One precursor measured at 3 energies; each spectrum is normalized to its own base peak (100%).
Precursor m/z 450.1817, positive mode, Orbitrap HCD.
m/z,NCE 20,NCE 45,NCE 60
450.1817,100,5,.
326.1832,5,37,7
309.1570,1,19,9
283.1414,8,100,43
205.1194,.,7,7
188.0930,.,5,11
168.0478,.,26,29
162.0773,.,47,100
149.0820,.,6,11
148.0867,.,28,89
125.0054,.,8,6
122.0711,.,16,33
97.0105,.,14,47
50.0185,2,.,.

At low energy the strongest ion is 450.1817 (C21H24N9OS+), but at high energy 162.0773 (C7H8N5+) outgrows it.
1. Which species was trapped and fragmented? [M+H]+
2. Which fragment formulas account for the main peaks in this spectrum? 326.1832 C15H20N9+, 309.1570 C15H17N8+, 283.1414 C13H15N8+, 188.0930 C9H10N5+, 168.0478 C8H10NOS+, 162.0773 C7H8N5+, 149.0820 C7H9N4+, 148.0867 C8H10N3+
3. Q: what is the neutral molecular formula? C21H23N9OS
4. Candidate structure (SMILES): O=C(Cc1cccs1)NCCn1ncc2c(N3CCN(c4ncccn4)CC3)ncnc21
